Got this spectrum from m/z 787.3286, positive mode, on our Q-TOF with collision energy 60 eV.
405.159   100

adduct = [2M+Na]+
neutral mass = 382.1693
formula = C22H23FN2O3
fragments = 405.159 C22H23FN2NaO3+
